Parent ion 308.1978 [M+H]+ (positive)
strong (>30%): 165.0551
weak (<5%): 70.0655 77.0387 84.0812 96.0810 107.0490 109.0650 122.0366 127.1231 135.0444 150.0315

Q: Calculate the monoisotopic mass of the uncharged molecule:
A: 307.1896
Q: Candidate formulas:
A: C16H25N3O3 (+3.0 ppm), C11H26ClN7O (+5.8 ppm), C16H25F4N (-5.8 ppm), C13H29N3O3S (-7.9 ppm), C9H22FN9O2 (+8.1 ppm); 14 CHNOPSFCl formulas within 10 ppm
Q: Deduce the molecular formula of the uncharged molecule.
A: C16H25N3O3
Q: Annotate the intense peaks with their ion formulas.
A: 165.0551 C9H9O3+
Q: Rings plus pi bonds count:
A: 6
Q: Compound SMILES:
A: CN1CCN(C)C(CNC(=O)c2ccc(OC)cc2OC)C1
Q: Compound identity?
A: N-[(1,4-dimethylpiperazin-2-yl)methyl]-2,4-dimethoxybenzamide
Q: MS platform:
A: Bruker timsTOF Pro 2
Q: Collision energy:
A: 40 eV
Q: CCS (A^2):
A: 175.2
